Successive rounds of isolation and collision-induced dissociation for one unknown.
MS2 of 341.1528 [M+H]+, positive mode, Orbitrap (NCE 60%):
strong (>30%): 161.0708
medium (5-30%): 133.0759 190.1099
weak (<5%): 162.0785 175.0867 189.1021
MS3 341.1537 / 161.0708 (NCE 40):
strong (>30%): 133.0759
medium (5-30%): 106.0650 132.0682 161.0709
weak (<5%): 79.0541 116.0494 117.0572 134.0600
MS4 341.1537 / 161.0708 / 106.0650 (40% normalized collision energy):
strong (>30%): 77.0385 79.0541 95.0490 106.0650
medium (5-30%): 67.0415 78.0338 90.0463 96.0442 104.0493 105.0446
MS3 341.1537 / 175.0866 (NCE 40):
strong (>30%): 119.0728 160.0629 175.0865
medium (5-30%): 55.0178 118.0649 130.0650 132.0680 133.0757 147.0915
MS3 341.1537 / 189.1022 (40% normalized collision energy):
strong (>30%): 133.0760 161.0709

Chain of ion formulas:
C16H25N2O4S+, minus C7H16O3S gives C9H9N2O+, minus C2HNO gives C7H8N+
C16H25N2O4S+, minus C6H14O3S gives C10H11N2O+
C16H25N2O4S+, minus C5H12O3S gives C11H13N2O+
Formula	C16H24N2O4S
Smiles	CCN1C(=O)CCc2cc(NS(=O)(=O)CCOC(C)C)ccc21
